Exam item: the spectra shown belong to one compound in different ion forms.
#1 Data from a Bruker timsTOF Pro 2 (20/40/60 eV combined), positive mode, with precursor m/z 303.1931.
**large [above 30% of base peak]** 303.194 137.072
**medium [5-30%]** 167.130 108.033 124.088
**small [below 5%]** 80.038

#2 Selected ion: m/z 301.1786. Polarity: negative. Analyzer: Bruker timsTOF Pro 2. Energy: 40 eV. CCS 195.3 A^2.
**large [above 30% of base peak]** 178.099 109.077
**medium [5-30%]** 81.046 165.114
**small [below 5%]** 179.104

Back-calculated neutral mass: 302.1858 from 303.1931 as [M+H]+, 302.1859 from 301.1786 as [M-H]-.
1. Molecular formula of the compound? C15H22N6O
2. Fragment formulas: from the [M+H]+ precursor, 167.130 C8H15N4+, 137.072 C7H9N2O+, 124.088 C6H10N3+
3. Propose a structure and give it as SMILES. CCCc1cc(C(=O)N2CCn3c(nnc3C(C)C)C2)[nH]n1
